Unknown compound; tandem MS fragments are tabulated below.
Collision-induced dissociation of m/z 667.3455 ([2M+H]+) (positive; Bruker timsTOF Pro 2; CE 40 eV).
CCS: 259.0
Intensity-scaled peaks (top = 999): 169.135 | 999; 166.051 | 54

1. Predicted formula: C17H23N3O4
2. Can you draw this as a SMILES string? N1(C)CCC2(CCN(C(=O)Cn3c(C)cc(O)cc3=O)CC2)C1=O
3. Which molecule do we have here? 8-[2-(4-hydroxy-6-methyl-2-oxo-1,2-dihydropyridin-1-yl)acetyl]-2-methyl-2,8-diazaspiro[4.5]decan-1-one
